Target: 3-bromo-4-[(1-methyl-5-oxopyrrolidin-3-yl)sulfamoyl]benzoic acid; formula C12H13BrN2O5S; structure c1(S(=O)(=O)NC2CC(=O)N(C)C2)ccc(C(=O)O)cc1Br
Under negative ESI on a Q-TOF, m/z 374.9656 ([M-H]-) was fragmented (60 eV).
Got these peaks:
{"msms": [[78.918, 100, "Br-"], [79.980, 5, "H2NO2S-"], [154.950, 10, "C6H4Br-"], [233.919, 4], [233.924, 6, "C6H5BrNO2S-"]]}
Ion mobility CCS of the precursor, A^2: 175.4
